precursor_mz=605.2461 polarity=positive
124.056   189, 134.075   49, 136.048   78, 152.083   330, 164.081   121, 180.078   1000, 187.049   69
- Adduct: [2M+H]+
- Elemental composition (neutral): C15H15FN4O2
- Elemental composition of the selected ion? C30H31F2N8O4+
- Connectivity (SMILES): Cn1ccc(NC(=O)C2CC(=O)N(c3ccccc3F)C2)n1
- Which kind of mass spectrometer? Bruker timsTOF Pro 2
- CE: 60 eV
